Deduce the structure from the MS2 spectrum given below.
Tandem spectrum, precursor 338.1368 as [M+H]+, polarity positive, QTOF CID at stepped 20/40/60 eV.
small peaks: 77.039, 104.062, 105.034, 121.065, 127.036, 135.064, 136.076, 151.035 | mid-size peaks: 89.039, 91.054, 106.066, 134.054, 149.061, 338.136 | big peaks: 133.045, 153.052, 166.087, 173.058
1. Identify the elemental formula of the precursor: C18H19F3NO2+
2. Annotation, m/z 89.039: C7H5+
3. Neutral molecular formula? C18H18F3NO2
4. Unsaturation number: 9
5. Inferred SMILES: COCc1ccc(C(=O)NC(C)c2cccc(C(F)(F)F)c2)cc1
